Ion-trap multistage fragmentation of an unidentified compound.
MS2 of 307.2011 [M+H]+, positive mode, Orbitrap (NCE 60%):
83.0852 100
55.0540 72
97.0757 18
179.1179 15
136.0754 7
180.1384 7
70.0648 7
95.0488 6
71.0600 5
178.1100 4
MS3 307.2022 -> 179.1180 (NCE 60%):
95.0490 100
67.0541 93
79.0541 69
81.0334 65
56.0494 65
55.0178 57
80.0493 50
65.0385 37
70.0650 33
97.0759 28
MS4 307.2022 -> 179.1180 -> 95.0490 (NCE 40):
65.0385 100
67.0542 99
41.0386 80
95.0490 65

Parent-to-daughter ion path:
C17H27N2O3+ -(C7H12O2)-> C10H15N2O+ -(C4H8N2)-> C6H7O+
{"formula": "C17H26N2O3", "smiles": "O=C(C1CCCCC1)N1CCN(CC(O)c2ccco2)CC1"}
